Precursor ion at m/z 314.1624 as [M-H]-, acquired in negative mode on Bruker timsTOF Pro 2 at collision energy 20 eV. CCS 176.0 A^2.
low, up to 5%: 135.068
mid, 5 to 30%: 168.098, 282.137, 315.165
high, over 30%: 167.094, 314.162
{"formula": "C16H21N5O2", "fragments": "282.137 C15H16N5O-; 167.094 C7H11N4O-; 135.068 C6H7N4-", "neutral_losses": "CH4O (methanol) to 282.137", "name": "1-[(3S,4S)-3-methoxy-4-(1H-1,2,3-triazol-4-yl)pyrrolidin-1-yl]-3-(5-methylpyridin-3-yl)propan-1-one", "smiles": "COC1CN(C(=O)CCc2cncc(C)c2)CC1c1c[nH]nn1"}
